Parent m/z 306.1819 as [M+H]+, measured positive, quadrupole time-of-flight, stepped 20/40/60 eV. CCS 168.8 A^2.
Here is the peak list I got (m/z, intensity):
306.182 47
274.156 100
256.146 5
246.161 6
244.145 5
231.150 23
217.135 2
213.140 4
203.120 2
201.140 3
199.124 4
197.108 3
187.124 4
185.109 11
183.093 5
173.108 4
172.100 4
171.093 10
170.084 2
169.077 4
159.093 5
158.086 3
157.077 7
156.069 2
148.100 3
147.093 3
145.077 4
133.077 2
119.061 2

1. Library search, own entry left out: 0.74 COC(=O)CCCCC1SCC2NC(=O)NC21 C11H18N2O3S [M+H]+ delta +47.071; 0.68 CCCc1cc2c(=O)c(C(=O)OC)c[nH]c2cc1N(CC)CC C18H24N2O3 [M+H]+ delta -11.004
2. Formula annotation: C16H23N3O3
3. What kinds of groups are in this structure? methoxy; carbamate; piperidine; pyrimidine
4. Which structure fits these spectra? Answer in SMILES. COC(=O)N1CCC(c2nccc(C3CCOCC3)n2)CC1
5. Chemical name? methyl 4-[4-(oxan-4-yl)pyrimidin-2-yl]piperidine-1-carboxylate
